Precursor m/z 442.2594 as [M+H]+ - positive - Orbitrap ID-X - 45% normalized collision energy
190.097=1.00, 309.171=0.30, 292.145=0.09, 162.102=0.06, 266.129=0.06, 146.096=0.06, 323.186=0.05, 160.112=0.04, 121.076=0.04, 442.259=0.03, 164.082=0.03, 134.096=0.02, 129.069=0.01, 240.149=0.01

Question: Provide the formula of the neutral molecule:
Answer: C27H31N5O
Question: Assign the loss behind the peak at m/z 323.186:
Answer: C8H9N
Question: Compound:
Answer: 2-(3-PHENYLPIPERAZIN-1-YL)-N-[2-(1,2,3,4-TETRAHYDROISOQUINOLIN-2-YL)ETHYL]PYRIDINE-4-CARBOXAMIDE
Question: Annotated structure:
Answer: O=C(NCCN1CCc2ccccc2C1)c1ccnc(N2CCNC(c3ccccc3)C2)c1
